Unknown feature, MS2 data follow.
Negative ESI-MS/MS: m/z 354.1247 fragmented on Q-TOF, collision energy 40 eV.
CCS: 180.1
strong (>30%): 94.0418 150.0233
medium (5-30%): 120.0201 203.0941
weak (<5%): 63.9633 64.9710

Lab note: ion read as [M-H]-, so M = 354.1247 + 1.0073 = 355.1320 Da.
Accurate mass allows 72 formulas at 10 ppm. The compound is C14H21N5O4S (+1.6 ppm, 7 rings plus double bonds).
Going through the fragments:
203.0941 C10H11N4O-, loss of C4H9NO3S
150.0233 C4H8NO3S-, loss of C10H12N4O
120.0201 C5H2N3O-, loss of C9H18N2O3S
94.0418 C4H4N3-, loss of C10H16N2O4S
64.9710 HO2S-, loss of C14H19N5O2
Cleaved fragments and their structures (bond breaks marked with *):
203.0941 *C1CCCN(C(=O)Nc2ccnnc2)C1
150.0233 *S(=O)(=O)N1CCOCC1
120.0201 *C(=O)Nc1ccnnc1
94.0418 *Nc1ccnnc1
Structure: O=C(Nc1ccnnc1)N1CCCC(S(=O)(=O)N2CCOCC2)C1 (C14H21N5O4S).
